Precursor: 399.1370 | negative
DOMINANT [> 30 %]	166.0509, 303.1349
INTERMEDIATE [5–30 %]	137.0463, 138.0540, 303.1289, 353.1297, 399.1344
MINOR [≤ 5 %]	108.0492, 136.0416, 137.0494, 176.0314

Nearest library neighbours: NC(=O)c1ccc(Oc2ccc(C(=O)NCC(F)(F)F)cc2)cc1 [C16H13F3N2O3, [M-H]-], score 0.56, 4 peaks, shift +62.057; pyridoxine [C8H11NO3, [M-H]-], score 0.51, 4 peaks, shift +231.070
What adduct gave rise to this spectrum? [M+HCOO]-
Candidate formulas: C17H20F2N2O4 (-0.9 ppm), C12H26N4O4S2 (-2.1 ppm), C18H24FO4P (-2.3 ppm), C13H24F2N4OS2 (+8.0 ppm); 78 CHNOPSFCl formulas within 10 ppm
Determine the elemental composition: C17H20F2N2O4
What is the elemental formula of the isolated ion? C18H21F2N2O6-
Which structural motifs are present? urea, benzene ring
What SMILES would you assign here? O=C(NCc1cc2c(cc1OC(F)F)OCO2)NCC1(C2CC2)CC1
Instrument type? Bruker timsTOF Pro 2
CE: 20/40/60 eV combined
Collision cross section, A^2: 188.3
